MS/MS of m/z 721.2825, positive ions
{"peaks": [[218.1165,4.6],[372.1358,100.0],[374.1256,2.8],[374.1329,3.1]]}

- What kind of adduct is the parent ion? [2M+Na]+
- What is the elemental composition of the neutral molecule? C17H23N3O3S
- Which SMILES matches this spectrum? COc1ccc(CCCNC(=O)NCc2nc(C)cs2)cc1OC
- MS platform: Bruker timsTOF Pro 2
- Energy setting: 20/40/60 eV combined
- CCS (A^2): 246.5
